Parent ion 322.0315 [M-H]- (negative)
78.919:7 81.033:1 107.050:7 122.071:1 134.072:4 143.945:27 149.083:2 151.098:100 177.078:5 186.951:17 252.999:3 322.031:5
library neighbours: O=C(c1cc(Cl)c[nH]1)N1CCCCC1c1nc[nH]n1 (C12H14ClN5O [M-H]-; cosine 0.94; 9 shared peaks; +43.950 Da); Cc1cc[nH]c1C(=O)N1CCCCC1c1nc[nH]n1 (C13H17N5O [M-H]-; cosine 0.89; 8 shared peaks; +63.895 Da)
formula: C12H14BrN5O
smiles: c1(Br)c[nH]c(C(=O)N2CCCCC2c2nc[nH]n2)c1
name: 1-(4-bromo-1H-pyrrole-2-carbonyl)-2-(1H-1,2,4-triazol-3-yl)piperidine
instrument: Bruker timsTOF Pro 2
collision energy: 40 eV
ccs: 164.3
